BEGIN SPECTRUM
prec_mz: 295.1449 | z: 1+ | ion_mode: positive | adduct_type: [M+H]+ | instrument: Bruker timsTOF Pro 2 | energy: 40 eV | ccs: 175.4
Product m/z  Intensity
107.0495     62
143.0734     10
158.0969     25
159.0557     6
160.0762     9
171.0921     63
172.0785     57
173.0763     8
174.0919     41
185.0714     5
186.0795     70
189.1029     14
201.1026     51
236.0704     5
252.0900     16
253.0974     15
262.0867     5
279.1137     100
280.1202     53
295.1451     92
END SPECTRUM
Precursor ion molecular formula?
C18H19N2O2+
Key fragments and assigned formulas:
280.1202 C17H16N2O2+; 279.1137 C17H15N2O2+; 253.0974 C15H13N2O2+; 252.0900 C15H12N2O2+; 201.1026 C12H13N2O+; 186.0795 C11H10N2O+; 171.0921 C11H11N2+; 107.0495 C7H7O+
Neutral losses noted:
CH3 (a methyl radical) to 280.1202; C3H6 (propene) to 253.0974
Composition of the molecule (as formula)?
C18H18N2O2
What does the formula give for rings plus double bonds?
11
Write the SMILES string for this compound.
CC(C)c1ccc2nc(Cc3ccc(O)cc3)[nH]c(=O)c2c1
